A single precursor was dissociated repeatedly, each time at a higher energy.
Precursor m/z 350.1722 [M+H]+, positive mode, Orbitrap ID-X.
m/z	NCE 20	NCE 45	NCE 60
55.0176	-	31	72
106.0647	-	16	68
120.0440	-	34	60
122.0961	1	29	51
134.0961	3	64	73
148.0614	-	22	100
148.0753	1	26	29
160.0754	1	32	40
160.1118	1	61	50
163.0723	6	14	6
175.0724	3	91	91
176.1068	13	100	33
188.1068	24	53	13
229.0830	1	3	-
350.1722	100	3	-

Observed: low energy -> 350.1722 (C18H20N7O+) base peak; high energy -> 148.0614 (C6H6N5+) base peak.
1. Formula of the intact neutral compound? C18H19N7O
2. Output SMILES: CCN(C(=O)C1CN(c2cc(-n3cncn3)ncn2)C1)c1ccccc1
